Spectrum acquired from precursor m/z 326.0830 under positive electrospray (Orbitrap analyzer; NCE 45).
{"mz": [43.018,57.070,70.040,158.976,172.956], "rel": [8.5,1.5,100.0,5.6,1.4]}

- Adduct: [M+H]+
- Mass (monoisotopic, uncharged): 325.0749
- Which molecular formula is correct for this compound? C15H17Cl2N3O
- Precursor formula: C15H18Cl2N3O+
- What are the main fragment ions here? 70.040 C2H4N3+
- Chemotaxonomic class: Phenylpropanoids and polyketides / Cinnamyl alcohols
- What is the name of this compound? Diniconazole
- Compound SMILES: OC(C(=Cc1ccc(Cl)cc1Cl)n1cncn1)C(C)(C)C
